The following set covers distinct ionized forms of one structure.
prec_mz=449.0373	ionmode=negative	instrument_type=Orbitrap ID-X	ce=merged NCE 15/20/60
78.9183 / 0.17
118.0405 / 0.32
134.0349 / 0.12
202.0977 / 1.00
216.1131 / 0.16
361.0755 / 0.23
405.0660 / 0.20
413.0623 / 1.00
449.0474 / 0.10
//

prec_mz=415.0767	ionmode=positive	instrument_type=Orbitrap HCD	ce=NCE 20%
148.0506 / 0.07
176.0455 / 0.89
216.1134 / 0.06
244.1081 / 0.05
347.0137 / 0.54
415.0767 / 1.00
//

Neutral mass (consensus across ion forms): 414.0679 from 449.0373 as [M+Cl]-, 414.0694 from 415.0767 as [M+H]+
1. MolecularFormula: C19H19BrN4O2
2. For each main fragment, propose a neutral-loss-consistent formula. from the [M+H]+ precursor, 347.0137 C14H12BrN4O2+, 244.1081 C13H14N3O2+, 216.1134 C12H14N3O+, 176.0455 C8H6N3O2+, 148.0506 C7H6N3O+
3. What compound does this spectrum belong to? N-(4-BROMOPHENYL)-2-{3-CYCLOPENTYL-2-OXO-1H,2H,3H-IMIDAZO[4,5-B]PYRIDIN-1-YL}ACETAMIDE
4. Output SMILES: O=C(Cn1c(=O)n(C2CCCC2)c2ncccc21)Nc1ccc(Br)cc1
